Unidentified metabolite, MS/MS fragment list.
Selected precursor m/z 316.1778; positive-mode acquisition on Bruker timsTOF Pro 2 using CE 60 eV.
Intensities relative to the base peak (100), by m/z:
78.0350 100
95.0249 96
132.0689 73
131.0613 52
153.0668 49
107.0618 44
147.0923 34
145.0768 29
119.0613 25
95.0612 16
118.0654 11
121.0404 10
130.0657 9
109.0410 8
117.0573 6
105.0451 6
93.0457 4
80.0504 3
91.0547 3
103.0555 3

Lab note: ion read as [M+H]+, so M = 316.1778 - 1.0073 = 315.1705 Da.
Exam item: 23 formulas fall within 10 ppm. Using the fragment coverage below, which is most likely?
C13H22FN5O3 -0.5 ppm, 84%
C14H26N3O3P -2.1 ppm, 84%
C16H21N5O2 +3.2 ppm, 100%
C11H22ClN9 +5.9 ppm, 84%
Fragment-based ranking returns C16H21N5O2; error = +3.2 ppm, RDBE = 9.
Peak-by-peak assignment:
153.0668 C7H9N2O2+, loss of C9H13N3
147.0923 C9H11N2+, loss of C7H11N3O2
132.0689 C8H8N2+, loss of C8H14N3O2
131.0613 C8H7N2+, loss of C8H15N3O2
107.0618 C6H7N2+, loss of C10H15N3O2
95.0249 C4H3N2O+, loss of C12H19N3O
78.0350 C5H4N+, loss of C11H18N4O2
Conclusion: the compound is COCCn1ccc(C(=O)NC2CCN(c3ccccn3)C2)n1, formula C16H21N5O2.
